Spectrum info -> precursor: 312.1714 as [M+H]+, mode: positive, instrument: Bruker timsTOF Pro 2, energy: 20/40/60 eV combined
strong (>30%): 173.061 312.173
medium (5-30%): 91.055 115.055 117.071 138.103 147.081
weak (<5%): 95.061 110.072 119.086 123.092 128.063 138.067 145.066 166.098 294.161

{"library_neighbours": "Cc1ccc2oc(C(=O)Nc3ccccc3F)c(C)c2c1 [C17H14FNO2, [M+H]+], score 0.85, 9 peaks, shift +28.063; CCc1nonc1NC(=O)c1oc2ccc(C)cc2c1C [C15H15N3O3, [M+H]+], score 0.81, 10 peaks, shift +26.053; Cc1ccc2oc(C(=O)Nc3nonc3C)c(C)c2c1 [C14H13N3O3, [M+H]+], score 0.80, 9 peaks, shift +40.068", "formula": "C18H21N3O2", "precursor_ion": "C18H22N3O2+", "fragments": "173.061 C11H9O2+, 117.071 C9H9+, 115.055 C9H7+", "smiles": "CCn1nc(C)c(NC(=O)c2oc3c(C)cccc3c2C)c1C"}
